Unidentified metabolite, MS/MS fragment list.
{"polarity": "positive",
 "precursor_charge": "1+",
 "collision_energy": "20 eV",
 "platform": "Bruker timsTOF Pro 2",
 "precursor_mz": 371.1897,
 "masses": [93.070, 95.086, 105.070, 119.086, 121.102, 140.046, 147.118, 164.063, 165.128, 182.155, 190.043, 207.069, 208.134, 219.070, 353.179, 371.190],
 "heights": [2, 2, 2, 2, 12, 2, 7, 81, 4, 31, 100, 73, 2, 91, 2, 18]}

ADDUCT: [M+H]+
NEUTRAL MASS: 370.1816
PRECURSOR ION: C17H25F2N4O3+
FRAGMENTS: 219.070 C7H9F2N4O2+, 207.069 C6H9F2N4O2+, 190.043 C6H6F2N3O2+, 182.155 C11H20NO+, 164.063 C5H8F2N3O+
FORMULA: C17H24F2N4O3
RDBE: 7
GROUPS: urea; pyrazole
SMILES: Cn1nc(NC(=O)N2CC3(CCC3)C2C2CCOCC2)cc1OC(F)F
